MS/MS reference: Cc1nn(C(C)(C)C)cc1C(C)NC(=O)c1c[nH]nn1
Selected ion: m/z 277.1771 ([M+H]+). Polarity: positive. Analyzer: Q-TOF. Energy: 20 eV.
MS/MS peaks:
<mz>83.061 109.077 139.062 221.115 277.177</mz>
<intensity>8 100 13 82 3</intensity>
